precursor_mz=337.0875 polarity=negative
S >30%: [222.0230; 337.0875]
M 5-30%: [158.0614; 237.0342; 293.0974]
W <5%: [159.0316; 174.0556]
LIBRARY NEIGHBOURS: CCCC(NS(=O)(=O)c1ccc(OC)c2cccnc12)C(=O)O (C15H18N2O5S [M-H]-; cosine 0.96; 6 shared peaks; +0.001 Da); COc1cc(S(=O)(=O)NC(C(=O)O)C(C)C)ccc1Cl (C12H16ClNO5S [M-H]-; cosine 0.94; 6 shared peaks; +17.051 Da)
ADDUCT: [M-H]-
NEUTRAL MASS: 338.0936
FORMULA: C15H18N2O5S
FRAGMENTS: 293.0974 C14H17N2O3S-, 237.0342 C10H9N2O3S-, 222.0230 C10H8NO3S-, 158.0614 C10H8NO-
SMILES: COc1ccc(S(=O)(=O)NC(C(=O)O)C(C)C)c2ncccc12
INSTRUMENT: Bruker timsTOF Pro 2
COLLISION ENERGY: 20 eV
CCS: 178.1
